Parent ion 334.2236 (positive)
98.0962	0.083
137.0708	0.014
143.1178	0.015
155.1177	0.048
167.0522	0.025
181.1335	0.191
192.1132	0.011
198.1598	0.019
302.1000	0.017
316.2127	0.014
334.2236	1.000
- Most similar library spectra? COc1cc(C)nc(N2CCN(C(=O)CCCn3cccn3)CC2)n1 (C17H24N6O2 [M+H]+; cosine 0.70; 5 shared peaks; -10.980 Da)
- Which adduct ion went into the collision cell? [M+H]+
- Possible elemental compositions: C17H27N5O2 (-0.5 ppm), C17H35NOS2 (+1.0 ppm), C16H31NO6 (+3.6 ppm); 6 CHNOPSFCl formulas within 5 ppm
- Deduce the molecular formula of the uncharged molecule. C17H27N5O2
- Proposed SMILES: CCN1CCCC(N2CC(NC(=O)Cc3cc(C)nn3C)C2)C1=O
- Which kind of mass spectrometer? Orbitrap ID-X
- Energy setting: NCE 20%
